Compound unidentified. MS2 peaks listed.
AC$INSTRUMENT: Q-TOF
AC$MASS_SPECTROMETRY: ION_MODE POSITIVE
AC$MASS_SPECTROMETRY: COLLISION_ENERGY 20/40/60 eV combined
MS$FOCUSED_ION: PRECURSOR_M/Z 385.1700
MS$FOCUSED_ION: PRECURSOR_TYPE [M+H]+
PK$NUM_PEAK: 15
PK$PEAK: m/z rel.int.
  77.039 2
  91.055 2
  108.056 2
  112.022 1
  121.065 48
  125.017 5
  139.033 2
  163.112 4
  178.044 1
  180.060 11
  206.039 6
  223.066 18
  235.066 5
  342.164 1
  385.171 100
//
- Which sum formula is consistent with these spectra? C20H24N4O2S
- What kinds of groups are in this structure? amide, benzene ring, pyrazole, thiazole
- Canonical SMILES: CCCOc1ccc(CNC(=O)c2sc(-c3cnn(C)c3)nc2C)c(C)c1
